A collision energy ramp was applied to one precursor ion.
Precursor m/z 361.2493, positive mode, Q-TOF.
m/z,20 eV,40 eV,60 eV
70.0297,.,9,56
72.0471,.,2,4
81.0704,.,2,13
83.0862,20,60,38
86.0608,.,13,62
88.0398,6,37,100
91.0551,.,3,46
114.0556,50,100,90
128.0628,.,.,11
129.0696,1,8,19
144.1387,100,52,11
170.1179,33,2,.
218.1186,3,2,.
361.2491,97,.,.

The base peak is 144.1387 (C8H18NO+) when the collision energy is low and 88.0398 (C3H6NO2+) when it is high.
Q: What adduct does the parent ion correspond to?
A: [M+H]+
Q: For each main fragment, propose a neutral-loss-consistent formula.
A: 170.1179 C9H16NO2+; 144.1387 C8H18NO+; 129.0696 C10H9+; 128.0628 C10H8+; 114.0556 C5H8NO2+; 91.0551 C7H7+; 88.0398 C3H6NO2+; 86.0608 C4H8NO+
Q: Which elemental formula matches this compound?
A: C21H32N2O3
Q: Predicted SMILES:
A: CC(C)CC1COCCN1C(=O)NCC1(c2ccccc2)CCOCC1
